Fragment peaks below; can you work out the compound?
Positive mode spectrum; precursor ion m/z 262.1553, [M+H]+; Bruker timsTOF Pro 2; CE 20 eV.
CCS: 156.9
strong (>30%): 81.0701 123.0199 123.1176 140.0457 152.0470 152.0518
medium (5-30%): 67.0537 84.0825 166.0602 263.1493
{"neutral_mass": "261.1477", "formula": "C14H19N3O2", "groups": "amide", "smiles": "CC(C)C1N(C(=O)c2ccc(=O)[nH]n2)CC12CCC2"}
